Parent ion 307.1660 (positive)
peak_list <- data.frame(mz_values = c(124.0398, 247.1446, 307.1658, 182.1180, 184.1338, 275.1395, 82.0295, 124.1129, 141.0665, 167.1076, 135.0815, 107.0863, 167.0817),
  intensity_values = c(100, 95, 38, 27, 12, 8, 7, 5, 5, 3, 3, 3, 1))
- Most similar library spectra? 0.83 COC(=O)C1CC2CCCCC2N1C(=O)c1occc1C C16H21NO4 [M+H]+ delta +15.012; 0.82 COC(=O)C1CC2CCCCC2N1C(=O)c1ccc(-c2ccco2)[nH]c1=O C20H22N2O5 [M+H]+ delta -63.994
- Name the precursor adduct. [M+H]+
- What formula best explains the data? C16H22N2O4
- Write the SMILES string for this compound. COC(=O)C1CC2CCCCC2N1C(=O)c1c(C)noc1C
- Name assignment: methyl 1-(3,5-dimethyl-1,2-oxazole-4-carbonyl)-octahydro-1H-indole-2-carboxylate
- Instrument: Bruker timsTOF Pro 2
- Collision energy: 20 eV
- Collision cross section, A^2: 167.4
